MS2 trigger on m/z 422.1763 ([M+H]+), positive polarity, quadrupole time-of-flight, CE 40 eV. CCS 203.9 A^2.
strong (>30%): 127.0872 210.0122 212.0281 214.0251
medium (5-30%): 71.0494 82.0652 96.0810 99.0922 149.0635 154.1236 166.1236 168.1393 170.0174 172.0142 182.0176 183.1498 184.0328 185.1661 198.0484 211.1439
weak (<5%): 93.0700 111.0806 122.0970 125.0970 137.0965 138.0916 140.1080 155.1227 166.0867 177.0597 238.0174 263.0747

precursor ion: C20H26ClFN5O2+
formula: C20H25ClFN5O2
groups: amide; primary amine; benzene ring; piperidine; aryl fluoride; aryl chloride
smiles: c1(F)ccc(-n2nnc(C(=O)N3CCC(C4OCCCC4N)CC3)c2C)cc1Cl
name: 2-{1-[1-(3-chloro-4-fluorophenyl)-5-methyl-1H-1,2,3-triazole-4-carbonyl]piperidin-4-yl}oxan-3-amine
